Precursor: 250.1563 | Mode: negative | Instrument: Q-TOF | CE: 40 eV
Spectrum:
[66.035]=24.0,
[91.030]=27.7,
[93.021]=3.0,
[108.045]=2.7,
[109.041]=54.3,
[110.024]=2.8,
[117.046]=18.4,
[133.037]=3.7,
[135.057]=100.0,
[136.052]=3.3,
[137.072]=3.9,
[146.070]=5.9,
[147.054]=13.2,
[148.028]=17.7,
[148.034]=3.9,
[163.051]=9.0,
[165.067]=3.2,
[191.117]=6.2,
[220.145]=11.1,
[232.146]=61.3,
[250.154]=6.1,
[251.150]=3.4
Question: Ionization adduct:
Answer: [M-H]-
Question: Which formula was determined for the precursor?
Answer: C13H20N3O2-
Question: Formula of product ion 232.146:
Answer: C13H18N3O-
Question: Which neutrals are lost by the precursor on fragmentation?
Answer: H2O (water) to 232.146, CH2O (formaldehyde) to 220.145
Question: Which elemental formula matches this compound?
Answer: C13H21N3O2
Question: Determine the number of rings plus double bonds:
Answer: 5
Question: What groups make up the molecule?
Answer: amide, alcohol, tertiary amine, piperidine
Question: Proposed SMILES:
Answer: O=C(NC(CO)CN1CCCCC1)c1ccc[nH]1
